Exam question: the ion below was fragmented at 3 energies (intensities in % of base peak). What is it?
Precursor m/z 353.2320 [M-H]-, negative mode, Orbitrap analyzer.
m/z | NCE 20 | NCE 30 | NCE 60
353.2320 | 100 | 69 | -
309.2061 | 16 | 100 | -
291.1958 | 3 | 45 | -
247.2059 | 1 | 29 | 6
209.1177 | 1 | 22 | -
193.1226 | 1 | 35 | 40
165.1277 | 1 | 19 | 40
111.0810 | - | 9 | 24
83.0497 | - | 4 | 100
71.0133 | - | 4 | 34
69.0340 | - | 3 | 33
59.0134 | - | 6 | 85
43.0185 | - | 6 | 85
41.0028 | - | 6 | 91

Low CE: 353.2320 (C20H33O5-) most intense. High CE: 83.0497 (C5H7O-) most intense.
Formula	C20H34O5
Class	Eicosanoids
Smiles	CCCCCC(O)C=CC1C(O)CC(O)C1CC=CCCCC(=O)O
Name	(Z)-7-[(1R,3R,5S)-3,5-dihydroxy-2-[(E,3S)-3-hydroxyoct-1-enyl]cyclopentyl]hept-5-enoic acid
Reported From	Larix sibirica, Homo sapiens and others
